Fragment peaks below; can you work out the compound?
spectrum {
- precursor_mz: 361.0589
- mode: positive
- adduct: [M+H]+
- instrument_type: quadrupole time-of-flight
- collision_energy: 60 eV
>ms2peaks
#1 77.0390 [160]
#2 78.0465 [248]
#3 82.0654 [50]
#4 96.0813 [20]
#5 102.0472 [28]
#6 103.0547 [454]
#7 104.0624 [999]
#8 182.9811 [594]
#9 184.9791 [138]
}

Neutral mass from [M+H]+: 361.0589 - 1.0073 = 360.0516 Da.
Elemental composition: C14H21BrN2O2S, +2.5 ppm, RDBE 5.
Annotated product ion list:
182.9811 C8H8Br+, loss of C6H14N2O2S
104.0624 C8H8+, loss of C6H14BrN2O2S
103.0547 C8H7+, loss of C6H15BrN2O2S
82.0654 C5H8N+, loss of C9H14BrNO2S
78.0465 C6H6+, loss of C8H16BrN2O2S
77.0390 C6H5+, loss of C8H17BrN2O2S; phenyl
Rough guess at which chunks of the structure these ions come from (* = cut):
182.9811 *c1cc(C)c(Br)cc1C
104.0624 *c1cc(C)c(*)cc1C
103.0547 *c1cc(C)c(*)cc1C
82.0654 *CC(N)CC(*)C
Note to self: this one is Cc1cc(S(=O)(=O)N2CCC(N)CC2C)c(C)cc1Br, C14H21BrN2O2S.
